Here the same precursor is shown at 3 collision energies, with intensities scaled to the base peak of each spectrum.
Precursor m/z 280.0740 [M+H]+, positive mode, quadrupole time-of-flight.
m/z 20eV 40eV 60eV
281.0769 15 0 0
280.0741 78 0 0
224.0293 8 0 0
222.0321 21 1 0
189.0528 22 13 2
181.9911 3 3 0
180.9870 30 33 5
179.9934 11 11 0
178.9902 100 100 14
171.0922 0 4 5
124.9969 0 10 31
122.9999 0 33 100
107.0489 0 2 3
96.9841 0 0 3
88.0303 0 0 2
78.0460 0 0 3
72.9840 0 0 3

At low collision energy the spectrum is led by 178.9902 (C9H4ClO2+); at high energy, 122.9999 (C7H4Cl+) takes over.
Peak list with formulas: 222.0321 C11H9ClNO2+, 178.9902 C9H4ClO2+, 122.9999 C7H4Cl+
What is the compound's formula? C14H14ClNO3
Which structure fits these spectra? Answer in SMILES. CC1COCCN1C(=O)c1cc2cc(Cl)ccc2o1
